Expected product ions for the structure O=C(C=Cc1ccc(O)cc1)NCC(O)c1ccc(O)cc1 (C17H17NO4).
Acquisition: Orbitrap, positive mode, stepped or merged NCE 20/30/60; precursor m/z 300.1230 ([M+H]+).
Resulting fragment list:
91.0540,0.31 C7H7+
119.0489,0.52 C8H7O+
147.0439,1.00 C9H7O2+
282.1131,0.07 C17H16NO3+
